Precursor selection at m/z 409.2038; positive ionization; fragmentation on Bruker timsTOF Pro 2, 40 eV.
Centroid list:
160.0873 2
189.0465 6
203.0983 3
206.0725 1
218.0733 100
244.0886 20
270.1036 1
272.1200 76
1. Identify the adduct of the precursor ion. [M+H]+
2. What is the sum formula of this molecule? C23H25FN4O2
3. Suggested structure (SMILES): c1cccc(OCCNC2CCN(c3nccc(Oc4ccc(F)cc4)n3)CC2)c1
